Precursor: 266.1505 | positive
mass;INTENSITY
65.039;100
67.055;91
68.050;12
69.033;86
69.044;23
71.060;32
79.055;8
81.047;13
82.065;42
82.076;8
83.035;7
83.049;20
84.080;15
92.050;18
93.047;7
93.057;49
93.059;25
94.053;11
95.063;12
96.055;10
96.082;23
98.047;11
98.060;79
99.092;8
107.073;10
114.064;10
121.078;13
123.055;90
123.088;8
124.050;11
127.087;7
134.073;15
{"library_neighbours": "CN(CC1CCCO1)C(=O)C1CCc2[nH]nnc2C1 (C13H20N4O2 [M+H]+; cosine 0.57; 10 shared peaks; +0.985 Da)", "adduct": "[M+H]+", "formula": "C13H19N3O3", "fragments": "123.055 C6H7N2O+; 67.055 C5H7+; 65.039 C5H5+", "groups": "amide", "smiles": "CCC1(C(=O)N(C)Cc2noc(C3CC3)n2)COC1", "instrument": "Bruker timsTOF Pro 2", "collision_energy": "60 eV", "ccs": "159.3"}
